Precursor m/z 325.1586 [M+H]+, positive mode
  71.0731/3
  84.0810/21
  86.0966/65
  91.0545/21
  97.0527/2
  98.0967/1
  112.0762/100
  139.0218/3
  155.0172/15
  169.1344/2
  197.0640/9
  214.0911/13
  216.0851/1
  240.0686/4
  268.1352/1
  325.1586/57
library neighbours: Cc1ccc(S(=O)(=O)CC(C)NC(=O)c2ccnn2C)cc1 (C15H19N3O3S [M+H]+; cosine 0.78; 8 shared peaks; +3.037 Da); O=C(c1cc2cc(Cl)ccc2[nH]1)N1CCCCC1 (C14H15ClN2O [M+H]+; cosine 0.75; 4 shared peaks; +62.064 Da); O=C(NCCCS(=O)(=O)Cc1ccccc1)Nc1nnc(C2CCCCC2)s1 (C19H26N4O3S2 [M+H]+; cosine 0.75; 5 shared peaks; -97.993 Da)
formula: C16H24N2O3S
fragments: 112.0762 C6H10NO+, 86.0966 C5H12N+, 84.0810 C5H10N+
smiles: C=C(C)CN(C)C(=O)NC(C)CS(=O)(=O)c1ccc(C)cc1
instrument: Bruker timsTOF Pro 2
collision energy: stepped 20/40/60 eV
ccs: 174.3
